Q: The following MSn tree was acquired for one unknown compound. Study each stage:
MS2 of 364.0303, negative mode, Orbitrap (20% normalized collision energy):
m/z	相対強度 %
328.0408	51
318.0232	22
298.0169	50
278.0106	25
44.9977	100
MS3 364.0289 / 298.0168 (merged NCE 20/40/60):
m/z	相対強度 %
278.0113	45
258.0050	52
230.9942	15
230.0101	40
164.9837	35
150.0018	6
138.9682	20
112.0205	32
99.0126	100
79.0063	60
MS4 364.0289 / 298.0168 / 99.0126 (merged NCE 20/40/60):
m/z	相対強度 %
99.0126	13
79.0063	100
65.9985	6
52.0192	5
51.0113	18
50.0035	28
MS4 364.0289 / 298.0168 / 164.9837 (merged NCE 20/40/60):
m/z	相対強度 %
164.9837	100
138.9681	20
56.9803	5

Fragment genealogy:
C14H13F3NO3S2-, minus CH3FO2 gives C13H10F2NOS2-, minus C9H8FS2 gives C4H2FNO-
C14H13F3NO3S2-, minus CH3FO2 gives C13H10F2NOS2-, minus C5H5F2NO gives C8H5S2-
{"adduct": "[M+HCOO]-", "formula": "C13H12F3NOS2", "smiles": "FC(F)(F)CCC(=O)NCc1cc(-c2ccsc2)cs1", "name": "N-({[3,3'-bithiophene]-5-yl}methyl)-4,4,4-trifluorobutanamide"}
